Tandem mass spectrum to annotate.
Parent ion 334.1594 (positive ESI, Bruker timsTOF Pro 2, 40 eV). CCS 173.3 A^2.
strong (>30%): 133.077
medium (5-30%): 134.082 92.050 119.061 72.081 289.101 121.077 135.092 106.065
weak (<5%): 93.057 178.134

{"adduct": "[M+H]+", "neutral_mass": "333.1511", "precursor_ion": "C17H24N3O2S+", "fragments": "133.077 C8H9N2+; 119.061 C7H7N2+; 92.050 C6H6N+", "formula": "C17H23N3O2S", "rdbe": "8", "groups": "tertiary amine; sulfonamide; benzene ring; pyridine", "smiles": "Cc1ccc(S(=O)(=O)N(CCN(C)C)Cc2ccccn2)cc1"}
